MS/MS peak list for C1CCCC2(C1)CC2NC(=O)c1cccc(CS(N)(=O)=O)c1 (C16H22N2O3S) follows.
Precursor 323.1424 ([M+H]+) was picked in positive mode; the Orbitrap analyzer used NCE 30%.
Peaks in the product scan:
67.0539 (8, C5H7+), 109.1007 (25, C8H13+), 117.0696 (100), 118.0412 (4, C8H6O+), 134.0597 (34, C8H8NO+), 145.0644 (5, C10H9O+), 198.0218 (86, C8H8NO3S+)
